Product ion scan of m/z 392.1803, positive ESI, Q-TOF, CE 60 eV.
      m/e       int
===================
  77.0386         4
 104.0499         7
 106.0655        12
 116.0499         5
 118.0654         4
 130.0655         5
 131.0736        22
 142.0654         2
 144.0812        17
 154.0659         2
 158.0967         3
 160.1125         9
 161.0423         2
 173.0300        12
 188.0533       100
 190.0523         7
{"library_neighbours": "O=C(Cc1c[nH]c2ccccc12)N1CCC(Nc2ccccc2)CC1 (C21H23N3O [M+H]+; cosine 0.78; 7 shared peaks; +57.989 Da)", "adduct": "[M+H]+", "formula": "C23H25N3OS", "fragments": "188.0533 C11H10NS+; 173.0300 C10H7NS+; 144.0812 C10H10N+; 131.0736 C9H9N+; 106.0655 C7H8N+", "smiles": "Cc1ccc(-c2ncc(C(=O)NC3CCN(c4ccccc4)CC3)s2)c(C)c1"}
